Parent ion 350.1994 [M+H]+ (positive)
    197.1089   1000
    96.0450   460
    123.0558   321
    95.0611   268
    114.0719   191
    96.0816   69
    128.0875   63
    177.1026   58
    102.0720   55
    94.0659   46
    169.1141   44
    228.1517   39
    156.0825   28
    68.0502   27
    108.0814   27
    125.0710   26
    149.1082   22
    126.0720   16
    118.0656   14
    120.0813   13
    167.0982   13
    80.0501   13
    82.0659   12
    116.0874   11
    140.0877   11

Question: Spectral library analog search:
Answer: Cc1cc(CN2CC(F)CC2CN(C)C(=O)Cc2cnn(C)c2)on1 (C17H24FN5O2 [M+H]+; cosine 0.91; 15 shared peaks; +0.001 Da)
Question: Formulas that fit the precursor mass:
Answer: C16H31NO5S (-0.5 ppm), C17H24FN5O2 (+2.1 ppm), C17H29F2NO2S (+9.8 ppm); 30 CHNOPSFCl formulas within 10 ppm
Question: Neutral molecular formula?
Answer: C17H24FN5O2
Question: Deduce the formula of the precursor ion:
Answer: C17H25FN5O2+
Question: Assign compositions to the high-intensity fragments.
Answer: 197.1089 C10H14FN2O+, 123.0558 C6H7N2O+, 114.0719 C6H9FN+
Question: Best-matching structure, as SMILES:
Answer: Cc1cc(CN2CC(F)CC2CN(C)C(=O)Cc2cc(C)[nH]n2)on1
Question: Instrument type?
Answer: Bruker timsTOF Pro 2
Question: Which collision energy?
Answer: 40 eV
Question: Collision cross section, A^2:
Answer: 179.2
